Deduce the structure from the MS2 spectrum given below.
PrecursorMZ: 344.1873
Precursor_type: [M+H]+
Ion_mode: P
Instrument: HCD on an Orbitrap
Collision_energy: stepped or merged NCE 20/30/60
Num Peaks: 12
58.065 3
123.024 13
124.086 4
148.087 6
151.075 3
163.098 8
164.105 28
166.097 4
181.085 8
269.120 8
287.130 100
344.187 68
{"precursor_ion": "C18H23FN5O+", "formula": "C18H22FN5O", "rdbe": "10", "groups": "amide; tertiary amine; benzene ring; piperazine; pyrimidine; aryl fluoride", "smiles": "Cc1nc(N2CCN(C)CC2)nc(C)c1NC(=O)c1cccc(F)c1"}
